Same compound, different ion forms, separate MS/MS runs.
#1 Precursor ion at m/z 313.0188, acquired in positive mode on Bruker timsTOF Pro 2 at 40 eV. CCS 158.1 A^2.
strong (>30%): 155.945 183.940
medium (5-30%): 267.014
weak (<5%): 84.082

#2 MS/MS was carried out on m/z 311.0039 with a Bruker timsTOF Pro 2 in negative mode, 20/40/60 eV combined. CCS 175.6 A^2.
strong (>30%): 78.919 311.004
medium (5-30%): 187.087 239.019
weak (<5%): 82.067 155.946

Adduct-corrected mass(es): 312.0115 from 313.0188 as [M+H]+, 312.0112 from 311.0039 as [M-H]-.
Q: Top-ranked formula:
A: C12H13BrN2O3
Q: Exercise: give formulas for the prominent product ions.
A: from the [M+H]+ precursor, 267.014 C11H12BrN2O+; 183.940 C6H3BrNO+; 155.945 C5H3BrN+; 84.082 C5H10N+
Q: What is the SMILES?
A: O=C(O)C1CCCCN1C(=O)c1ccc(Br)cn1
